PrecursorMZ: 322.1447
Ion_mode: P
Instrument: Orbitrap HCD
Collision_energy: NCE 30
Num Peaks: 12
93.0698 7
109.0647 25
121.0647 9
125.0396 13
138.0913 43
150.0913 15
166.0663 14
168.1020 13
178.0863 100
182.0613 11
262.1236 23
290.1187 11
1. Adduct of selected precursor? [M+H]+
2. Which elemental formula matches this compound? C17H20FNO4
3. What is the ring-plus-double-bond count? 8
4. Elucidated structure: COC(=O)C1CC12CCN(C(=O)COc1ccc(F)cc1)CC2
